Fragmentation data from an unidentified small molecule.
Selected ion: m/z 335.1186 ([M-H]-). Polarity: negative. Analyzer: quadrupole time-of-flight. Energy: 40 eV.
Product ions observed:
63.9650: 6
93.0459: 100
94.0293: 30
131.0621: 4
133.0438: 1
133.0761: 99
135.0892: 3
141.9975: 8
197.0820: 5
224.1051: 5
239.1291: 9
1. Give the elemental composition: C15H20N4O3S
2. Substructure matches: methoxy, sulfonamide, pyridine, pyrrolidine, imidazole
3. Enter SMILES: COC1CC(c2nc(C)c(C)[nH]2)N(S(=O)(=O)c2ccccn2)C1
